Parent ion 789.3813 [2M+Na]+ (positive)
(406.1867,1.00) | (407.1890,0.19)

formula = C20H25N5O3
rdbe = 11
instrument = Bruker timsTOF Pro 2
collision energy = 60 eV
ccs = 271.9
